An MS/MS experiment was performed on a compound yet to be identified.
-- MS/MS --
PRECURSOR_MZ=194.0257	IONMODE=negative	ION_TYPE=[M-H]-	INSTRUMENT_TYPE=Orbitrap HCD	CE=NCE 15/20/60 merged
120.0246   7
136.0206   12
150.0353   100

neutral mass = 195.0332
precursor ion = C9H5FNO3-
neutral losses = CO2 (carbon dioxide) to 150.0353
formula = C9H6FNO3
rdbe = 7
groups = carboxylic acid; benzene ring; aryl fluoride
smiles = c1c(F)ccc2onc(CC(=O)O)c12
